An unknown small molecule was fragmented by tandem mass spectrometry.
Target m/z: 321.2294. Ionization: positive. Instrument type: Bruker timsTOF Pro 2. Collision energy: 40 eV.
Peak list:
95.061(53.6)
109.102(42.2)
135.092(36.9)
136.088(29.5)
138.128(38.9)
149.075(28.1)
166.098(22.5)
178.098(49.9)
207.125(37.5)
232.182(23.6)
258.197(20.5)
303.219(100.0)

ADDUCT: [M+H]+
NEUTRAL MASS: 320.2212
NEUTRAL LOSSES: H2O (water) to 303.219
FORMULA: C17H28N4O2
RDBE: 6
SMILES: CC1CCC(O)(CN2CC(C(N)=O)C(c3cnn(C)c3)C2)CC1
NAME: (3R,4S)-1-[(1-hydroxy-4-methylcyclohexyl)methyl]-4-(1-methyl-1H-pyrazol-4-yl)pyrrolidine-3-carboxamide
